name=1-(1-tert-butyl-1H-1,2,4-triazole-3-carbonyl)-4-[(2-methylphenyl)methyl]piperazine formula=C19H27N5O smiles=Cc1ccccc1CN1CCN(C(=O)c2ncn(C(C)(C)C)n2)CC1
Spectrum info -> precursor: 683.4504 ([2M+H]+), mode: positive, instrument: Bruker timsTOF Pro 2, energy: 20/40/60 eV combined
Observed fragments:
peaks <- data.frame(mz = c(105.0708, 180.0886, 286.1666, 342.2294),
  intensity = c(23, 6, 36, 100),
  label = c("C8H9+", "C7H10N5O+", "C15H20N5O+", "C19H28N5O+"))
CCS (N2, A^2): 284.0
